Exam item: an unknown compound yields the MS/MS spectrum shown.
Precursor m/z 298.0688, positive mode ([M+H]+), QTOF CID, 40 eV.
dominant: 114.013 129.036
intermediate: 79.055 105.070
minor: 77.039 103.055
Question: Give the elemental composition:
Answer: C12H15N3O2S2
Question: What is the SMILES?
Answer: CSc1c[nH]nc1NS(=O)(=O)c1ccc(C)c(C)c1
